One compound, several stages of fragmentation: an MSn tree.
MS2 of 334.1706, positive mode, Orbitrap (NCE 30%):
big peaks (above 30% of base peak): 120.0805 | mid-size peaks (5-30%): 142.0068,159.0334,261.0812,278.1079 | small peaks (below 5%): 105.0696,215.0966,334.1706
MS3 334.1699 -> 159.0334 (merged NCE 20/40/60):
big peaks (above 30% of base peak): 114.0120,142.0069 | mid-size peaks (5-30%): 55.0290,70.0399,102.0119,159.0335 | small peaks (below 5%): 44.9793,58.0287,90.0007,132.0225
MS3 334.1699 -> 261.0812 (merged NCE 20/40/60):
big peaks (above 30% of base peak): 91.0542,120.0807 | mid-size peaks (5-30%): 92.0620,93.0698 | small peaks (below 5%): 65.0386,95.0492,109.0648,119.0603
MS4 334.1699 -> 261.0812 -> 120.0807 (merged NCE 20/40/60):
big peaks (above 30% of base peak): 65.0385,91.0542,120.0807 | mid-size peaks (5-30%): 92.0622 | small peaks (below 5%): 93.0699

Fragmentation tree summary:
C16H24N5OS+ -(C12H17N)-> C4H7N4OS+
C16H24N5OS+ -(C4H11N)-> C12H13N4OS+ -(C4H3N3OS)-> C8H10N+
{"adduct": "[M+H]+", "formula": "C16H23N5OS", "smiles": "Cc1ccc(CNn2cnnc2SCC(=O)NC(C)(C)C)cc1"}
